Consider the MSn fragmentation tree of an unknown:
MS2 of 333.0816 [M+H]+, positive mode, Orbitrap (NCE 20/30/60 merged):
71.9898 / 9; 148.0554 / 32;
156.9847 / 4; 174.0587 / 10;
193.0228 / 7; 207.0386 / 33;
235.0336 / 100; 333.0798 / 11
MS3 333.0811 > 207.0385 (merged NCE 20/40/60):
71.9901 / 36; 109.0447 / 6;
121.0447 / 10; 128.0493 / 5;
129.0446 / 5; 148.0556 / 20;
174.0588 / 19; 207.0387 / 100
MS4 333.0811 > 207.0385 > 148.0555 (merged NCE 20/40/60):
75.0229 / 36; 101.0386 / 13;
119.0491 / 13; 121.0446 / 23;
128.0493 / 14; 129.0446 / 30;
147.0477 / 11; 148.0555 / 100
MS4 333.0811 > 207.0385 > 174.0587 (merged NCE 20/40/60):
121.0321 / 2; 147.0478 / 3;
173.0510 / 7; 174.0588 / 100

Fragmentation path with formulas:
C15H14FN4O2S+ -(C5H6N2O2)-> C10H8FN2S+ -(CHNS)-> C9H7FN+
C15H14FN4O2S+ -(C5H6N2O2)-> C10H8FN2S+ -(HS)-> C10H7FN2+
1. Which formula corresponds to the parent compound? C15H13FN4O2S
2. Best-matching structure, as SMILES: n1oc(C)cc1NC(=O)CSc1nccn1-c1ccc(F)cc1
